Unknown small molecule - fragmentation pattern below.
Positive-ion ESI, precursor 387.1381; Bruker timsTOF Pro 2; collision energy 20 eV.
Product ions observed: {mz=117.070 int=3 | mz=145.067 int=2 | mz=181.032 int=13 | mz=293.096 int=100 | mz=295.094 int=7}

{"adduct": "[M+H]+", "neutral_mass": "386.1300", "precursor_ion": "C20H23N2O4S+", "fragments": "293.096 C14H17N2O3S+; 181.032 C9H9O2S+; 117.070 C9H9+", "formula": "C20H22N2O4S", "rdbe": "11", "groups": "sulfonamide, carbamate, benzene ring, piperazine", "smiles": "O=C(Oc1ccccc1)N1CCN(S(=O)(=O)c2ccc3c(c2)CCC3)CC1"}
